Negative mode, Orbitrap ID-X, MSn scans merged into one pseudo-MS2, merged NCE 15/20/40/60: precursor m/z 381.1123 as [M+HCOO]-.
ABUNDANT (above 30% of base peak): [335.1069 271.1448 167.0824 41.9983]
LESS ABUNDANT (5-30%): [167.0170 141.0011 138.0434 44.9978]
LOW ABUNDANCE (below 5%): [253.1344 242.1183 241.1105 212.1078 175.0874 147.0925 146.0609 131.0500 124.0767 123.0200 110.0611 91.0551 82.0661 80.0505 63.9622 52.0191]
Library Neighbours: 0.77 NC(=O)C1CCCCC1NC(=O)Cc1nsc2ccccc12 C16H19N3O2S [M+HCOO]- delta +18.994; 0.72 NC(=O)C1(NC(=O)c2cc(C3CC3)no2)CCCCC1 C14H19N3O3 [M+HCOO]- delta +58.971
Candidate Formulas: C19H17ClN4 (-0.2 ppm), C16H20N2O4S (-0.8 ppm), C16H17F5O2 (-2.3 ppm), C13H21FN2O5S (-4.2 ppm), C16H23ClF2OS (+4.4 ppm); 44 CHNOPSFCl formulas within 5 ppm
Formula: C16H20N2O4S
Precursor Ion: C17H21N2O6S-
Diagnostic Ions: 41.9983 = cyanate
Smiles: CNC(=O)C1(NC(=O)C2Cc3ccccc3S2(=O)=O)CCCC1
